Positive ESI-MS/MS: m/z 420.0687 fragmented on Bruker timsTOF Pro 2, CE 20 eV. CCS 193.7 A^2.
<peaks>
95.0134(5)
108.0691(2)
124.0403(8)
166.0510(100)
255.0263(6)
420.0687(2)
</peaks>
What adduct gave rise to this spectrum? [M+H]+. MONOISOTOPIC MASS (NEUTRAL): 419.0610. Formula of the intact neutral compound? C18H17N3O5S2. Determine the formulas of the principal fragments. 166.0510 C8H8NO3+; 124.0403 C6H6NO2+; 95.0134 C5H3O2+. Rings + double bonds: 12. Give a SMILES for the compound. O=C(CCNC(=O)c1ccoc1)Nc1ccccc1NS(=O)(=O)c1cccs1. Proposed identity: 3-[(furan-3-yl)formamido]-N-[2-(thiophene-2-sulfonamido)phenyl]propanamide.
